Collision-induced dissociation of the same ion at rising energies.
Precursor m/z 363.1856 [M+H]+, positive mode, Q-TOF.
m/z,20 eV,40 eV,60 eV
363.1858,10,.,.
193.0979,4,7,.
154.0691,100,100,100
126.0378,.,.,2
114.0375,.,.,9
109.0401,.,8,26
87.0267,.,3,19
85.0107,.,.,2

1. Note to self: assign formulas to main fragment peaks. 154.0691 C8H12NS+, 109.0401 C5H5N2O+
2. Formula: C18H26N4O2S
3. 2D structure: Cc1nc(C(C)(C)NC(=O)c2cnn(C3CCOCC3)c2C)sc1C
